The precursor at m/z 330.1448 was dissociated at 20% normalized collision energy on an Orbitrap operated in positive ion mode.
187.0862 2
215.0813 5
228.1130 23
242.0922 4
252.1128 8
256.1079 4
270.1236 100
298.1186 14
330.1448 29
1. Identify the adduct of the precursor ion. [M+H]+
2. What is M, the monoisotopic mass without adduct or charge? 329.1376
3. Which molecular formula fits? C17H19N3O4
4. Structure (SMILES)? COCC(=O)N1CCCc2ccc(NC(=O)c3cc(C)on3)cc21
